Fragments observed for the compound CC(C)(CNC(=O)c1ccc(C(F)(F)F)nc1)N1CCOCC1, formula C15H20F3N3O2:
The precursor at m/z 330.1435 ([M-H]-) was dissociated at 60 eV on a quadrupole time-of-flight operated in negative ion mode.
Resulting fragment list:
Peak: 68.996, Intensity: 50
Peak: 76.019, Intensity: 19
Peak: 146.022, Intensity: 100
CCS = 177.4
